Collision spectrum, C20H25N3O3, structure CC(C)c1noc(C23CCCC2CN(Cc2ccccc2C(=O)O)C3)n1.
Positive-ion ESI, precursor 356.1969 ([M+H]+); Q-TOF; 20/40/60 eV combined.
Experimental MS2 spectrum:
Big peaks at m/z 356.1976, 135.0449.
Mid-size peaks at m/z 338.1863, 272.1284, 244.1339, 146.0608, 133.0293, 110.0972, 91.0549, 81.0703, 79.0546, 77.0390.
Collision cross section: 182.1
